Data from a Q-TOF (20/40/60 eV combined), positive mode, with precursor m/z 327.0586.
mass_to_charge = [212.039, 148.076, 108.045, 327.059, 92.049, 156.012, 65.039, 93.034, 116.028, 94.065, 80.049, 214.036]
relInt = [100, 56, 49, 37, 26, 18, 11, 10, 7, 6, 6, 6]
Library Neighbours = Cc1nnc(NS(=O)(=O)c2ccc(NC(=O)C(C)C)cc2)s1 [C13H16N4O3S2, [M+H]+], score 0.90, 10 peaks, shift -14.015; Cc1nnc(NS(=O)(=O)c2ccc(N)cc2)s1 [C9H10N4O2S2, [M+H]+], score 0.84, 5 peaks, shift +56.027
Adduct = [M+H]+
Neutral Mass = 326.0507
Candidate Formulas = C12H14N4O3S2 (+1.8 ppm), C13H7FN8S (+4.5 ppm), C13H15N2O4PS (+7.1 ppm); 104 CHNOPSFCl formulas within 10 ppm
Formula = C12H14N4O3S2
Fragments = 212.039 C9H10NO3S+; 156.012 C6H6NO2S+; 148.076 C9H10NO+; 116.028 C3H6N3S+; 94.065 C6H8N+; 92.049 C6H6N+
Smiles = CCC(=O)Nc1ccc(S(=O)(=O)Nc2nnc(C)s2)cc1
